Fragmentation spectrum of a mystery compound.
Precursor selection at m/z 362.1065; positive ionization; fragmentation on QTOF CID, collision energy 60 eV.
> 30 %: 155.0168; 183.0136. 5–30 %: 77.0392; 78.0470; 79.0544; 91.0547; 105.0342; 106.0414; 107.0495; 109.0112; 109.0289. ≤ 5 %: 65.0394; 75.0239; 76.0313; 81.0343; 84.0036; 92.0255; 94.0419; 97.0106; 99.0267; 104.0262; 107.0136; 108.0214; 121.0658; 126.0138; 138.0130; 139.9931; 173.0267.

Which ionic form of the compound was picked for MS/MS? [M+H]+. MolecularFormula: C18H19NO5S. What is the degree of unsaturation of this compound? 10. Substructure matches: ester, amide, methoxy, benzene ring. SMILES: COC(=O)C(Cc1ccccc1)NC(=O)c1cccc(S(C)(=O)=O)c1.
